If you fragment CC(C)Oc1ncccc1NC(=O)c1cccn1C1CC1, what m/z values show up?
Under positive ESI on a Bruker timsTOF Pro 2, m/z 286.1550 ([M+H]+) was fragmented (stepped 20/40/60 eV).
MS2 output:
strong (>30%): 106.065 [C7H8N+] 134.060 [C8H8NO+]
medium (5-30%): 77.038 [C6H5+] 79.054 137.035 [C6H5N2O2+]
weak (<5%): 78.033 [C5H4N+] 80.050 [C5H6N+] 92.049 [C6H6N+] 108.080 [C7H10N+] 226.100 244.108 [C13H14N3O2+]
CCS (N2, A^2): 171.2
